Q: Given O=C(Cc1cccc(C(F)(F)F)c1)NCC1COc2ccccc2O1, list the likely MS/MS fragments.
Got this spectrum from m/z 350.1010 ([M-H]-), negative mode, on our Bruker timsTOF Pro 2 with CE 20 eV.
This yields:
peak 109.030 7, peak 159.043 100, peak 164.072 7, peak 350.102 11
CCS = 183.2
